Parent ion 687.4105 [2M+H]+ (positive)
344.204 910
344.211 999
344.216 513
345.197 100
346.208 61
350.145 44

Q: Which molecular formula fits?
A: C18H25N5O2
Q: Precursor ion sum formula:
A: C36H51N10O4+
Q: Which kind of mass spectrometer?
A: Bruker timsTOF Pro 2
Q: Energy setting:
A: 20 eV
Q: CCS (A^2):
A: 276.7
